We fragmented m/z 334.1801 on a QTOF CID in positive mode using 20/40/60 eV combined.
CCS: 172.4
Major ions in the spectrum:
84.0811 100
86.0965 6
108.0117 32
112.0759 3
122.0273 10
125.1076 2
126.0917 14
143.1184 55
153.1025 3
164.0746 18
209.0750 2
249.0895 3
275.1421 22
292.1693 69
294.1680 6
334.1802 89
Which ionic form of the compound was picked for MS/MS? [M+H]+
Which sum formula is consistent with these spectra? C14H27N3O4S
Suggested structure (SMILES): CC(=O)NC1CCCN(C(=O)C(CC(C)C)NS(C)(=O)=O)C1
Compound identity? N-[1-(2-methanesulfonamido-4-methylpentanoyl)piperidin-3-yl]acetamide
